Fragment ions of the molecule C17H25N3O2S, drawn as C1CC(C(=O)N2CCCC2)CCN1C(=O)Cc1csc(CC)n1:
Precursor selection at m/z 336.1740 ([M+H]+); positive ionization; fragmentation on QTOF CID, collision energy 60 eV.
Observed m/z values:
# Strong (> 30 %)
84.081 [C5H10N+] 112.076 [C6H10NO+] 126.038 [C6H8NS+]
# Medium (5–30 %)
70.995 72.081 [C4H10N+] 94.066 [C6H8N+] 154.033 [C7H8NOS+]
# Weak (≤ 5 %)
166.123 [C10H16NO+]
Collision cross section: 177.2
